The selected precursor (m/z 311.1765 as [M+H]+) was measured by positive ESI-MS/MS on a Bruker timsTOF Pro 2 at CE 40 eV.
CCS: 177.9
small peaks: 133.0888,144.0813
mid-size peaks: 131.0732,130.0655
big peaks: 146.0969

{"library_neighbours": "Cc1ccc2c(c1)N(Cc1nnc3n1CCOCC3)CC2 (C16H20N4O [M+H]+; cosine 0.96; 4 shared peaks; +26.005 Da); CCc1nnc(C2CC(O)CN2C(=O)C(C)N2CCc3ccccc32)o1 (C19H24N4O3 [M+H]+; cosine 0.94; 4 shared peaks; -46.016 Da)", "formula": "C19H22N2O2", "precursor_ion": "C19H23N2O2+", "fragments": "146.0969 C10H12N+; 131.0732 C9H9N+; 130.0655 C9H8N+", "smiles": "CCOc1ccccc1NC(=O)CN1CCc2c(C)cccc21"}
